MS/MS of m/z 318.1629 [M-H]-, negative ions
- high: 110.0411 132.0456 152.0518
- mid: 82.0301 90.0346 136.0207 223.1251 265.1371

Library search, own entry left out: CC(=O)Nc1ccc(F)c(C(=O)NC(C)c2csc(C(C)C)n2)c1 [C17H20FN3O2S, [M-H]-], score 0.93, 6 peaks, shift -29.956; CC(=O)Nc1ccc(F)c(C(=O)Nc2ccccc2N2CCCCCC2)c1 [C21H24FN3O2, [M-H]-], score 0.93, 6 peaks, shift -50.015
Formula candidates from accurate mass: C19H26ClNO (-0.4 ppm), C17H22FN3O2 (+1.8 ppm), C15H27FNO3P (-3.4 ppm), C12H25N5O3S (+7.4 ppm), C15H21F4N3 (+9.4 ppm); 21 CHNOPSFCl formulas within 10 ppm
Provide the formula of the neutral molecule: C17H22FN3O2
Key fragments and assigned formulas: 265.1371 C14H18FN2O2-, 223.1251 C12H16FN2O-, 152.0518 C8H7FNO-, 136.0207 C7H3FNO-, 132.0456 C8H6NO-, 110.0411 C6H5FN-, 90.0346 C6H4N-, 82.0301 C4H4NO-
Annotated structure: CC(=O)Nc1ccc(F)c(C(=O)N(CCC#N)CC(C)(C)C)c1
MS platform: Bruker timsTOF Pro 2
CE: 40 eV
Collision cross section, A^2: 177.0
